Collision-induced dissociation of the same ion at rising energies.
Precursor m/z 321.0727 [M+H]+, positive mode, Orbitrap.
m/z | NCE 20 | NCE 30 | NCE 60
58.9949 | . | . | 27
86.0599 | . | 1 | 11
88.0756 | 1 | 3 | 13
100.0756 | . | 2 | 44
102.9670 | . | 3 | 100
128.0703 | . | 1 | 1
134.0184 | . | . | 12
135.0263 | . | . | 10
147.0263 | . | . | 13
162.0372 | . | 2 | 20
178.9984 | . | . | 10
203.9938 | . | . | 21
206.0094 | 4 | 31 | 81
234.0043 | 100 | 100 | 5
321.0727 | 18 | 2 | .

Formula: C15H16N2O2S2
Smiles: O=C(CSc1nc(-c2ccccc2)cs1)N1CCOCC1
